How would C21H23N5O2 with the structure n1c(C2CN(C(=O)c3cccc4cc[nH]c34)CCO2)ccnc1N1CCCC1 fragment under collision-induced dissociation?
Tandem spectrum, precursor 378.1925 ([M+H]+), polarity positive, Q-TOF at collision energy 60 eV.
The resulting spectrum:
+ (0-5%): 187.087 [C11H11N2O+] 164.119 [C9H14N3+]
++ (5-30%): 192.114 [C10H14N3O+] 190.098 [C10H12N3O+] 150.067 [C7H8N3O+] 143.061 [C9H7N2+] 108.056 [C5H6N3+] 89.039
+++ (30-100%): 144.045 [C9H6NO+] 116.050 [C8H6N+]
